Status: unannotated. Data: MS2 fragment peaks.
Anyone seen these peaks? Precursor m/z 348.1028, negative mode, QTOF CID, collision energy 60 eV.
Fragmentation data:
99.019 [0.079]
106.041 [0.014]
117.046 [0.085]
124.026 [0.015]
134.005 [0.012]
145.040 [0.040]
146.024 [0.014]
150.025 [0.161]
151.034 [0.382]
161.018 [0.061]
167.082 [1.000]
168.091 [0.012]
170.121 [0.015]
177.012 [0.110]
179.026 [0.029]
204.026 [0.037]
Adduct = [M-H]-
Precursor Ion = C16H18N3O4S-
Formula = C16H19N3O4S
Smiles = Cc1oc(C(N)=O)cc1-c1csc(NC(=O)COC2CCCC2)n1
